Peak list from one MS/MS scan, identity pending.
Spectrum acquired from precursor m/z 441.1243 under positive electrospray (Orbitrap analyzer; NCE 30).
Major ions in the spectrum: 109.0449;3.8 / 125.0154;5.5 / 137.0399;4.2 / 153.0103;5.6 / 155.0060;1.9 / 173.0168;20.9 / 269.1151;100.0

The [M+H]+ assignment implies a neutral mass of 441.1243 - 1.0073 = 440.1170 Da.
formula_candidates=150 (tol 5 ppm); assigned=C21H18ClFN6O2; error=+1.5 ppm; rdbe=15
What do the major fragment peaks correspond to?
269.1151 C13H13N6O+, loss of C8H6ClFO
173.0168 C8H7ClFO+, loss of C13H12N6O
153.0103 C8H6ClO+, loss of C13H13FN6O
137.0399 C8H6FO+, loss of C13H13ClN6O
125.0154 C7H6Cl+, loss of C14H13FN6O2; chlorobenzyl
109.0449 C7H6F+, loss of C14H13ClN6O2; fluorobenzyl
Fragment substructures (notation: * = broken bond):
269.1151 *n1ccc(-c2ccnc(Nc3ccnn3C)n2)cc1=O
173.0168 *C(CO)c1ccc(Cl)c(F)c1
153.0103 *c1cc(C(*)CO)ccc1Cl
137.0399 *c1ccc(C(*)CO)cc1F
Classification: Pyrimidines and pyrimidine derivatives
Top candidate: Ravoxertinib, C21H18ClFN6O2, SMILES Cn1nccc1Nc1nccc(-c2ccn(C(CO)c3ccc(Cl)c(F)c3)c(=O)c2)n1
